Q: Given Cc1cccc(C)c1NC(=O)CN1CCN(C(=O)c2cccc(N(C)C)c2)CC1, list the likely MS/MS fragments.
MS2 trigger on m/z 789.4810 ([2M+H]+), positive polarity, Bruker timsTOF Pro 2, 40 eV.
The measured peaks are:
99.092:11[C5H11N2+] 148.076:8[C9H10NO+] 246.159:3[C14H20N3O+] 395.245:100[C23H31N4O2+]
CCS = 287.0
